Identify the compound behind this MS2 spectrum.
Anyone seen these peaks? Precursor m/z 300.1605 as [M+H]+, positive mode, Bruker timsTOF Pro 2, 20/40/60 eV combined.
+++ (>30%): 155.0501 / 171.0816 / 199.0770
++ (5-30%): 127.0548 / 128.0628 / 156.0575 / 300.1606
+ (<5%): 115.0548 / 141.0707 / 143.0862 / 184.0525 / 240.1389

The [M+H]+ assignment implies a neutral mass of 300.1605 - 1.0073 = 299.1532 Da.
Of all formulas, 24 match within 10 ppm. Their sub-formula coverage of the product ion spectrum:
C9H23FN5O3P +3.2 ppm, 81%
C18H21NO3 +3.6 ppm, 100%
C8H19F2N7O3 +4.9 ppm, 82%
C11H18FN7O2 +8.8 ppm, 81%
Record: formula C18H21NO3; mass accuracy +3.6 ppm; RDBE 9; chosen by fragment support.
What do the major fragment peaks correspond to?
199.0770 C13H11O2+, loss of C5H11NO
171.0816 C12H11O+, loss of C6H11NO2
156.0575 C11H8O+, loss of C7H14NO2
155.0501 C11H7O+, loss of C7H15NO2
143.0862 C11H11+, loss of C7H11NO3
141.0707 C11H9+, loss of C7H13NO3
128.0628 C10H8+, loss of C8H14NO3
127.0548 C10H7+, loss of C8H15NO3
Observed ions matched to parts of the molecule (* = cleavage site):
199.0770 *C(C(=O)OC)c1ccc2ccccc2c1
171.0816 *C(=O)C(*)c1ccc2ccccc2c1
143.0862 *C(*)c1ccc2ccccc2c1
141.0707 *C(*)c1ccc2ccccc2c1
Identified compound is methyl 2-(naphthalen-2-yl)-2-[(oxan-3-yl)amino]acetate; C18H21NO3; COC(=O)C(NC1CCCOC1)c1ccc2ccccc2c1
